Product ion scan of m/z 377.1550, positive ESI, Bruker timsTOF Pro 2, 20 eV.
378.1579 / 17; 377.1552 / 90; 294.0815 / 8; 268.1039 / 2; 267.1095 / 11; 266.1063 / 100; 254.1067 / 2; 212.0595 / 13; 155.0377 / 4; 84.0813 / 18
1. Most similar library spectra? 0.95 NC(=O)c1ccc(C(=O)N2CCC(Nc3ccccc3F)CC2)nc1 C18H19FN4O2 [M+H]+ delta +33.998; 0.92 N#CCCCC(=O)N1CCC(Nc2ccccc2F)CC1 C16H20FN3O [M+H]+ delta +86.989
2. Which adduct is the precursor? [M+H]+
3. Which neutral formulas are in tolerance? C12H21F5N6S (+2.3 ppm), C19H22ClFN4O (+2.9 ppm), C14H27F2O7P (+3.9 ppm), C16H32Cl2FO2P (-6.3 ppm); 107 CHNOPSFCl formulas within 10 ppm
4. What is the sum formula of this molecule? C19H22ClFN4O
5. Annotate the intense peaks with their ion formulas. 266.1063 C13H17ClN3O+, 212.0595 C9H11ClN3O+, 84.0813 C5H10N+
6. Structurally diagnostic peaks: 84.0813 = tetrahydropyridinium (piperidine type)
7. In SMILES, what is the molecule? CC(C)c1ncc(Cl)c(C(=O)N2CCC(Nc3ccc(F)cc3)CC2)n1
8. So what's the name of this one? 1-[5-chloro-2-(propan-2-yl)pyrimidine-4-carbonyl]-N-(4-fluorophenyl)piperidin-4-amine
